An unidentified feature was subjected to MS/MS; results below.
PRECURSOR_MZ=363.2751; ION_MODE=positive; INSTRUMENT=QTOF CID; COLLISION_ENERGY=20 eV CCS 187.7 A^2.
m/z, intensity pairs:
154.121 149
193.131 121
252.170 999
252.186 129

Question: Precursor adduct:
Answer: [M+NH4]+
Question: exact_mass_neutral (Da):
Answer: 345.2416
Question: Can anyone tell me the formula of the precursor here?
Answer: C20H35N4O2+
Question: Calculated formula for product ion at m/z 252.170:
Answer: C13H22N3O2+
Question: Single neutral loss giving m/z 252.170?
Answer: C7H13N
Question: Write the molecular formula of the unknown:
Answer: C20H31N3O2
Question: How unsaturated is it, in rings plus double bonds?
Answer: 7
Question: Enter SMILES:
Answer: CN1CCN(C(=O)C2(C)CC=CC2)CC1CNC(=O)C1(C)CC=CC1
